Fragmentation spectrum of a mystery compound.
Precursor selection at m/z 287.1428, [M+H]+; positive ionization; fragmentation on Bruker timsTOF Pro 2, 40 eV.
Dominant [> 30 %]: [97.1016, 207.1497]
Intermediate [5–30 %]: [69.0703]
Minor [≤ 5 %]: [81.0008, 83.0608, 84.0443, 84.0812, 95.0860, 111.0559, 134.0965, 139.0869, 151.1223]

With [M+H]+ as the ion type, we get M = 287.1428 - 1.0073 = 286.1355.
Taking C13H22N2O3S from the 29 candidates at 10 ppm (+1.4 ppm error, RDBE 4).
Taking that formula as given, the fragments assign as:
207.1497 C12H19N2O+, loss of CH4O2S
111.0559 C5H7N2O+, loss of C8H16O2S
97.1016 C7H13+, loss of C6H10N2O3S
69.0703 C5H9+, loss of C8H14N2O3S
The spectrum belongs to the C13H22N2O3S compound CCC1(c2nc(C(C)(C)S(C)(=O)=O)no2)CCCC1.
